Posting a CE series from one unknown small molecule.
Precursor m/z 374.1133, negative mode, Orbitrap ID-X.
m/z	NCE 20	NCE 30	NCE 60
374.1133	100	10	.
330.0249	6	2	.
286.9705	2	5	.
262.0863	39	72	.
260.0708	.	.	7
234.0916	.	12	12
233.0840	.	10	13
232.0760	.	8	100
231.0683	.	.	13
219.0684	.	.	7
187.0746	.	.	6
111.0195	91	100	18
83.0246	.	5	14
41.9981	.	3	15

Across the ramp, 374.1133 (C21H16N3O4-) is the base peak at the low end and 232.0760 (C16H10NO-) at the high end.
1. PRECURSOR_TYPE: [M-H]-
2. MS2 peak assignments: 262.0863 C17H12NO2-, 234.0916 C16H12NO-, 233.0840 C16H11NO-, 232.0760 C16H10NO-, 111.0195 C4H3N2O2-, 83.0246 C3H3N2O-, 41.9981 CNO-
3. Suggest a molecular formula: C21H17N3O4
4. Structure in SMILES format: O=C1NCC(=O)N2C1Cc1c([nH]c3ccccc13)C2c1ccc2c(c1)OCO2
5. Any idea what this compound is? Nortadalafil
